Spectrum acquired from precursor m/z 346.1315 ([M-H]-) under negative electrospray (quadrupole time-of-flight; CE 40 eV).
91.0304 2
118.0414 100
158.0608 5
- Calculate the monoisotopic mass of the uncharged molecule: 347.1382
- Neutral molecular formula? C19H17N5O2
- Give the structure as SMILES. Cc1nc(-c2ccco2)ccc1C(=O)NCCNc1ncccc1C#N
